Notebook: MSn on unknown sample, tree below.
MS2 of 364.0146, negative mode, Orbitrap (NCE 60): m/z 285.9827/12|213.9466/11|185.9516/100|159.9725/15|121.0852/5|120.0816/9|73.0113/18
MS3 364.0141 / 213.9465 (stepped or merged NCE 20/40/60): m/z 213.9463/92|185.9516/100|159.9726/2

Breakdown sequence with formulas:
C17H12Cl2NO4-, minus C9H10O2 gives C8H2Cl2NO2-
- The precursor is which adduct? [M-H]-
- Which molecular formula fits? C17H13Cl2NO4
- Inferred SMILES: COc1ccc(C(=O)CC2(O)C(=O)Nc3c(Cl)ccc(Cl)c32)cc1
- What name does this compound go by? YK-4-279
